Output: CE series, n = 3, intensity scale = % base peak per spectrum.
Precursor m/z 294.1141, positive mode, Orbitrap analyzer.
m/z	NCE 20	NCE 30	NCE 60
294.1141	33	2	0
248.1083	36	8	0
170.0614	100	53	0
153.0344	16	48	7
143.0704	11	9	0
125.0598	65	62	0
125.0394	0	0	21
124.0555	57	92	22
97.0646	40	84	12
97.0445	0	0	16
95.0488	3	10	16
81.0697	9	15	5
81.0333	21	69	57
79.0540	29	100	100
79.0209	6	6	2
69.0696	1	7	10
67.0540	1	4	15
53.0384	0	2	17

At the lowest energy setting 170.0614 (C8H9FNO2+) is the base peak; at the highest, 79.0540 (C6H7+) is.
- Adduct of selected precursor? [M+H]+
- What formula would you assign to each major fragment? 248.1083 C14H15FNO2+, 170.0614 C8H9FNO2+, 153.0344 C8H6FO2+, 125.0598 C7H9O2+, 125.0394 C7H6FO+, 124.0555 C7H7FN+, 97.0646 C6H9O+, 97.0445 C6H6F+
- Top-ranked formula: C15H16FNO4
- Canonical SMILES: O=C(O)C(NC(=O)C1CC2CCC1O2)c1ccccc1F
